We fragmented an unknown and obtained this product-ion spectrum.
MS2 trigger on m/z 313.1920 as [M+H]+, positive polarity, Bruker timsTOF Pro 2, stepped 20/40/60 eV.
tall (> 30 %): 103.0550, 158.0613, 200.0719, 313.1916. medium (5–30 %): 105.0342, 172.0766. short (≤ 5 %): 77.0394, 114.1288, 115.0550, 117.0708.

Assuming [M+H]+, what neutral mass results? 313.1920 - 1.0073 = 312.1847 Da.
A 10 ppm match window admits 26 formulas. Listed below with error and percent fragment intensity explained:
C10H26FN6O2P +2.7 ppm, 70%
C19H24N2O2 +3.0 ppm, 100%
C9H22F2N8O2 +4.3 ppm, 68%
C11H28N4O4S +5.1 ppm, 41%
C14H25ClN6 +5.8 ppm, 56%
Fragment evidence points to C19H24N2O2; deviation +3.0 ppm, 9 rings plus double bonds.
Fragment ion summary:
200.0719 C12H10NO2+, loss of C7H15N
172.0766 C11H10NO+, loss of C8H15NO
158.0613 C10H8NO+, loss of C9H17NO
114.1288 C7H16N+, loss of C12H9NO2
105.0342 C7H5O+, loss of C12H20N2O
77.0394 C6H5+, loss of C13H20N2O2; phenyl
Each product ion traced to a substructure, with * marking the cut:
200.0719 *C(=O)CCc1ncc(-c2ccccc2)o1
172.0766 *CCc1ncc(-c2ccccc2)o1
158.0613 *Cc1ncc(-c2ccccc2)o1
114.1288 *N1CC(C)(C)CC1C
Record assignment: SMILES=CC1CC(C)(C)CN1C(=O)CCc1ncc(-c2ccccc2)o1; formula=C19H24N2O2
